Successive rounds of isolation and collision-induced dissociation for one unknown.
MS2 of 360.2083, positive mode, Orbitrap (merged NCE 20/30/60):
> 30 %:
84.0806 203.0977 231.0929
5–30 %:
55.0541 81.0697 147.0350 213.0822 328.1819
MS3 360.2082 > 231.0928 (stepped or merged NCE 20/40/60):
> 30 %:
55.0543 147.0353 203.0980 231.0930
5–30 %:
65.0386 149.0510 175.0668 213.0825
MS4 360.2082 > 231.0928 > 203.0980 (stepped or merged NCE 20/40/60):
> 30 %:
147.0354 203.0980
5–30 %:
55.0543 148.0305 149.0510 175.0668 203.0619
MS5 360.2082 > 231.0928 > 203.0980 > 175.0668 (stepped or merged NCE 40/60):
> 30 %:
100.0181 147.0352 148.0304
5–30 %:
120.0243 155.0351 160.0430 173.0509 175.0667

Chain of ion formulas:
C20H27FN3O2+ -(C7H15NO)-> C13H12FN2O+ -(CO)-> C12H12FN2+ -(C2H4)-> C10H8FN2+
Which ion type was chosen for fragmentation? [M+H]+
Based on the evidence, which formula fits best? C20H26FN3O2
Structure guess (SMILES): C1CCC(CNC(=O)C2CCN(c3ccc(C#N)cc3F)CC2)C1OC
